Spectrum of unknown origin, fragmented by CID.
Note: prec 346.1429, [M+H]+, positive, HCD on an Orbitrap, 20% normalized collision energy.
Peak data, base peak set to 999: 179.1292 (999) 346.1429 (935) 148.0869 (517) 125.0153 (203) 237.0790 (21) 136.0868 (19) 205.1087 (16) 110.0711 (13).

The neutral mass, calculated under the [M+H]+ assumption, is 346.1429 - 1.0073 = 345.1356 Da.
Formula: C17H20ClN5O, 0.0 ppm, RDBE 10 (one of 32 candidates at 5 ppm).
Fragment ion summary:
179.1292 C9H15N4+, loss of C8H6ClNO
148.0869 C8H10N3+, loss of C9H11ClN2O
125.0153 C7H6Cl+, loss of C10H15N5O; chlorobenzyl
Fragment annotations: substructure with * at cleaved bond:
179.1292 *N(C)C1CN(c2ccc(C)nn2)C1
148.0869 *C1CN(c2ccc(C)nn2)C1
125.0153 *Cc1ccc(Cl)cc1
It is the C17H20ClN5O compound drawn as Cc1ccc(N2CC(N(C)C(=O)NCc3ccc(Cl)cc3)C2)nn1.
